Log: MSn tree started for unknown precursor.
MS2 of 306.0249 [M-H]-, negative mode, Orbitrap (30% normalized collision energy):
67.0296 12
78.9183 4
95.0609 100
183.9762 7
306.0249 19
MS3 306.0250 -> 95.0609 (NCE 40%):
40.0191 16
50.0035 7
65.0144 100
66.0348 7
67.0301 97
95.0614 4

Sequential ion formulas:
C13H13BrN3O- -(C8H6BrNO)-> C5H7N2-
formula	C13H14BrN3O
smiles	CCn1cc(C(=O)Nc2ccc(Br)c(C)c2)cn1
